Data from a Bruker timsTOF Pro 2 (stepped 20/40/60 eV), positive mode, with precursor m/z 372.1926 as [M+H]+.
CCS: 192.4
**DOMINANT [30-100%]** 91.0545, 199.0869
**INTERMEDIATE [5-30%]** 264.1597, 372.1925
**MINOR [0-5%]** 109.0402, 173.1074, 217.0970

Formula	C20H25N3O4
Smiles	Cc1c(C(=O)N(CCC(=O)O)C2CCOCC2)cnn1Cc1ccccc1
Name	3-[1-(1-benzyl-5-methyl-1H-pyrazol-4-yl)-N-(oxan-4-yl)formamido]propanoic acid
